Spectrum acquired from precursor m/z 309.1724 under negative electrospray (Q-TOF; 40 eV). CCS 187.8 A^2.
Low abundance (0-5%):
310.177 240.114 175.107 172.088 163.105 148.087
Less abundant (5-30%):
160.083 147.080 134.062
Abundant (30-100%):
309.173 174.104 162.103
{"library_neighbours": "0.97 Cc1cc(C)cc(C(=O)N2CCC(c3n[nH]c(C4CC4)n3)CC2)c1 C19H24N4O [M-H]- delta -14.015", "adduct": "[M-H]-", "formula": "C18H22N4O", "smiles": "Cc1cccc(C(=O)N2CCC(c3n[nH]c(C4CC4)n3)CC2)c1", "name": "4-(5-cyclopropyl-1H-1,2,4-triazol-3-yl)-1-(3-methylbenzoyl)piperidine"}
